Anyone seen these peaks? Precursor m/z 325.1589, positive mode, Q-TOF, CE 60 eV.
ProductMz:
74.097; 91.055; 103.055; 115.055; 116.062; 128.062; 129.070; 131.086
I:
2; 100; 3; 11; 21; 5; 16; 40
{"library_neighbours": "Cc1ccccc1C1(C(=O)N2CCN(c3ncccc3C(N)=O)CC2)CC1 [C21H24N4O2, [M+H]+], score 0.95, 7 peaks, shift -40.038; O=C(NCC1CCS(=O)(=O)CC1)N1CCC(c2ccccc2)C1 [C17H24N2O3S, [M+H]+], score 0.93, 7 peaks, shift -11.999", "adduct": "[M+H]+", "candidate_formulas": "C16H22ClFN4 (-0.2 ppm), C14H29O4PS (-2.4 ppm), C16H24N2O3S (+2.7 ppm), C18H25ClO3 (+7.4 ppm); 39 CHNOPSFCl formulas within 10 ppm", "formula": "C16H24N2O3S", "fragments": "131.086 C10H11+; 129.070 C10H9+; 116.062 C9H8+; 115.055 C9H7+; 91.055 C7H7+", "rdbe": "6", "groups": "amide; sulfonamide; benzene ring", "smiles": "CCN(CC)S(=O)(=O)CC(=O)NC1CCc2ccccc2C1"}
